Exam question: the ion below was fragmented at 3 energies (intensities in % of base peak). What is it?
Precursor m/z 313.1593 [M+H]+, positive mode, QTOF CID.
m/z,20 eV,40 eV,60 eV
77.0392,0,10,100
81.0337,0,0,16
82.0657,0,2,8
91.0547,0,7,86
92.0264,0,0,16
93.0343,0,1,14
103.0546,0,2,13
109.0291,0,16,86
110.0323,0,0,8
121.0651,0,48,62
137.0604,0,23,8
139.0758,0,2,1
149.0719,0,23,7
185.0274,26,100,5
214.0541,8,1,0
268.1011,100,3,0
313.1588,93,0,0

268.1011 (C13H18NO3S+) dominates at low energy and 77.0392 (C6H5+) at high energy.
{"fragments": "268.1011 C13H18NO3S+, 185.0274 C8H9O3S+, 121.0651 C8H9O+, 103.0546 C8H7+, 93.0343 C6H5O+, 92.0264 C6H4O+, 91.0547 C7H7+, 77.0392 C6H5+", "formula": "C15H24N2O3S", "smiles": "CCOc1ccc(S(=O)(=O)N2CCCC(N(C)C)C2)cc1"}
